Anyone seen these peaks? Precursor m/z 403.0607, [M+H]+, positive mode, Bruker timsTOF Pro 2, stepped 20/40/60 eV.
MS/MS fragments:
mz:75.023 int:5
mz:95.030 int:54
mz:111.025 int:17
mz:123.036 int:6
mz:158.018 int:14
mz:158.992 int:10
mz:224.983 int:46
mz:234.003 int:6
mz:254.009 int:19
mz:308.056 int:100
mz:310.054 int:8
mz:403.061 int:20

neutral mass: 402.0531
formula: C13H17F3N2O5S2
smiles: CS(=O)(=O)NC1CCCN(S(=O)(=O)c2ccccc2OC(F)(F)F)C1
